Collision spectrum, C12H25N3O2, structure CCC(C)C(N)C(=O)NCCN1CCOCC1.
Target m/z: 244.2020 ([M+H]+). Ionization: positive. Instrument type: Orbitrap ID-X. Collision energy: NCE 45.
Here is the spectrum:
> 30 %: [86.096, 72.044]
5–30 %: [114.091, 69.070]
≤ 5 %: [44.049, 131.118, 157.134]
